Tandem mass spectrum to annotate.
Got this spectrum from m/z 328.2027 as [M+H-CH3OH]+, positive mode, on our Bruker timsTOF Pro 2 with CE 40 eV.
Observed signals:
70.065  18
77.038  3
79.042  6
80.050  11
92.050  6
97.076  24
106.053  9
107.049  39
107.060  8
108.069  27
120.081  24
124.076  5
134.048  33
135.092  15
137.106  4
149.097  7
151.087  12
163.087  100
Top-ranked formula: C20H29N3O3. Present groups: amide, methoxy, pyridine, pyrrolidine. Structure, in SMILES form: COc1cncc(C(=O)N2CC(NC(=O)C3CC(C)C3)C(C)(C)C2)c1C.
